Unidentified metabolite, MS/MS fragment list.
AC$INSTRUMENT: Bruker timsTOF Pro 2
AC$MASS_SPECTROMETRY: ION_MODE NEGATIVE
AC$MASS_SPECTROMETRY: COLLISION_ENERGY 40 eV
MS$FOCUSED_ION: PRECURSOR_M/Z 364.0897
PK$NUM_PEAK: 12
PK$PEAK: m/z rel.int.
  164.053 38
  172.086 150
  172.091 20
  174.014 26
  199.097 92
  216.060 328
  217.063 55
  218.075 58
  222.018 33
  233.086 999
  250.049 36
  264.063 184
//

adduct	[M-H]-
neutral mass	365.0980
precursor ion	C15H18N5O2S2-
fragments	264.063 C12H14N3S2-, 250.049 C11H12N3S2-, 222.018 C9H8N3S2-, 216.060 C11H10N3S-
formula	C15H19N5O2S2
groups	amide, imide, urea, thioether, thiophene, pyrimidine
smiles	CNC(=O)NC(=O)CSc1nc(N)c2c3c(sc2n1)CC(C)CC3
